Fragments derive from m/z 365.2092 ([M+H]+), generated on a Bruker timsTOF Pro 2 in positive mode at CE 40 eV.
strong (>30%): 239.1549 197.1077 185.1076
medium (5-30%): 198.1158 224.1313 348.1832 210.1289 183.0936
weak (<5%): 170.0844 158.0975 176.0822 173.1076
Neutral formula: C20H24N6O. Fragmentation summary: 239.1549 C16H19N2+, 224.1313 C15H16N2+, 198.1158 C13H14N2+, 197.1077 C13H13N2+, 185.1076 C12H13N2+. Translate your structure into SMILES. Cc1cnc2c(C)cccc2c1N1CCC(n2cnc(C(N)=O)c2N)CC1.
